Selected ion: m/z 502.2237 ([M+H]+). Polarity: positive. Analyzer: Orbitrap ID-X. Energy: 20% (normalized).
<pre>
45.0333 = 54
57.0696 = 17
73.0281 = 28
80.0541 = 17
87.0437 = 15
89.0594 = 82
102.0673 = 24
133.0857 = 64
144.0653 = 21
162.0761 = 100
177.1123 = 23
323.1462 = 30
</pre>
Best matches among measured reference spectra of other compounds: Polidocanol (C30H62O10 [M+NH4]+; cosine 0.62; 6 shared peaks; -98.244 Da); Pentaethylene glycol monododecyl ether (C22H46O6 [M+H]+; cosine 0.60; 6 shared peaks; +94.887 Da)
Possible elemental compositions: C22H39Cl2F2N3OS (+1.1 ppm), C18H35N3O13 (-1.1 ppm), C22H33ClFN5O5 (+2.0 ppm), C21H41FNO5PS2 (+3.3 ppm); 118 CHNOPSFCl formulas within 5 ppm
Top-ranked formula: C18H35N3O13
Assigned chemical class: Organic oxygen compounds > Organooxygen compounds > Carbohydrates and carbohydrate conjugates
Which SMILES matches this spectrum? NC1C(OC2C(CO)OC(OC3C(CO)OC(O)C(N)C3O)C(N)C2O)OC(CO)C(O)C1O
What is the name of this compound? D-Glucosaminide
